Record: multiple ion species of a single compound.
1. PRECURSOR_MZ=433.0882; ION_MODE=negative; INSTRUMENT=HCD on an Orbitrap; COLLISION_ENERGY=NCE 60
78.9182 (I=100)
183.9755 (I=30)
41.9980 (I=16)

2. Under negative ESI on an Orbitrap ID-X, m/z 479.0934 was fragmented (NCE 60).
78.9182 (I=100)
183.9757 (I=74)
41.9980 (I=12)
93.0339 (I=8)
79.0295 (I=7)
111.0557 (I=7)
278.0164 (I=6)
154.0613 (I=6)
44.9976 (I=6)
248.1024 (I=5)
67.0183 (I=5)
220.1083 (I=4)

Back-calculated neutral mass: 434.0955 from 433.0882 as [M-H]-, 434.0952 from 479.0934 as [M+HCOO]-.
Q: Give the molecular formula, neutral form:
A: C19H23BrN4O3
Q: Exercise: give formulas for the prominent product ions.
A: from the [M-H]- precursor, 78.9182 Br-, 41.9980 CNO-
Q: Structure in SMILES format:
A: COc1nn(C)cc1C(=O)N1CCC(C(=O)Nc2ccc(Br)c(C)c2)CC1
